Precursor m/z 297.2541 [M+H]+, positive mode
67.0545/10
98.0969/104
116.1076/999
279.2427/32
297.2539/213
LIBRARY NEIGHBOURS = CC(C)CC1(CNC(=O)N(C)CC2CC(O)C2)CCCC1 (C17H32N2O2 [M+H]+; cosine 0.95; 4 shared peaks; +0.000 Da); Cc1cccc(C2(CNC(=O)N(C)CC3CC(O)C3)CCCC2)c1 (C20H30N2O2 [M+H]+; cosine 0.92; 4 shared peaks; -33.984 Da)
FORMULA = C17H32N2O2
FRAGMENTS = 279.2427 C17H31N2O+; 116.1076 C6H14NO+; 98.0969 C6H12N+
SMILES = CC(CCC1CCCCC1)NC(=O)N(C)CC1CC(O)C1
INSTRUMENT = Bruker timsTOF Pro 2
COLLISION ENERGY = 20 eV
CCS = 181.3
